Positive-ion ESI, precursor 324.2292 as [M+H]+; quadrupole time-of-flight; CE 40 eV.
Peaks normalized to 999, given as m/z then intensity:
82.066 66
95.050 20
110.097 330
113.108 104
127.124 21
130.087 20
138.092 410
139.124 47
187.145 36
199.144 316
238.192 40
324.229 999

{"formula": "C17H29N3O3", "smiles": "COC(C)C(=O)N1CCN(C(=O)C2CN3CCC2CC3)CC1C"}
